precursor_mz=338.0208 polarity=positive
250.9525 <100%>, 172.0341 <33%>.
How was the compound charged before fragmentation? [M+H]+. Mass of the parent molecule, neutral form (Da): 337.0136. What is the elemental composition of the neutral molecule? C15H16BrNOS. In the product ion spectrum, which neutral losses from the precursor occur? C4H9NO (morpholine) to 250.9525. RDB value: 8. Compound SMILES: Brc1cc(-c2ccccc2)c(CN2CCOCC2)s1. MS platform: Orbitrap ID-X. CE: NCE 20%.
